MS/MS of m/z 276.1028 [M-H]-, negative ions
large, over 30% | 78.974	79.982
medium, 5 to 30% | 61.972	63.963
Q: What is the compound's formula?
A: C10H19N3O4S
Q: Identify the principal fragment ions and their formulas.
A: 79.982 H2NO2S-, 78.974 HNO2S-, 63.963 O2S-, 61.972 NOS-
Q: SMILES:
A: NS(=O)(=O)C1CCCN(C(=O)N2CCOCC2)C1
Q: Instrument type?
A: Bruker timsTOF Pro 2
Q: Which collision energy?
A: 60 eV
Q: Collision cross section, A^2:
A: 161.8
